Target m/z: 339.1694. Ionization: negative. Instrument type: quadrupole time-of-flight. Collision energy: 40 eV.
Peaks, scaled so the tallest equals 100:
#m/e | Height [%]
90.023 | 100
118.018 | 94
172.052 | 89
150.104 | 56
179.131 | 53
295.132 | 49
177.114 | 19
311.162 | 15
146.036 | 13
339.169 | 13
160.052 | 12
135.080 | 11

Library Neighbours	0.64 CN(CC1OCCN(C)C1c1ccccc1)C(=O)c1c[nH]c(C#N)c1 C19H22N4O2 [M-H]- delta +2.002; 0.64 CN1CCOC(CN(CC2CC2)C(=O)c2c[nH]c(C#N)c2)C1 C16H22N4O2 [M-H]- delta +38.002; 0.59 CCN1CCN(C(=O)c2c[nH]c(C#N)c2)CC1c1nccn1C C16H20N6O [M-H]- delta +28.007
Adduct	[M-H]-
Candidate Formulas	C16H20N8O (+2.0 ppm), C12H25FN4O6 (+2.5 ppm), C14H25N6O2P (-2.9 ppm); 41 CHNOPSFCl formulas within 10 ppm
Formula	C16H20N8O
Precursor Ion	C16H19N8O-
Fragments	172.052 C9H6N3O-; 150.104 C8H12N3-; 90.023 C5H2N2-
Smiles	CCc1nc(C2CCN(C(=O)c3cnc4c(c3)nnn4C)CC2)n[nH]1
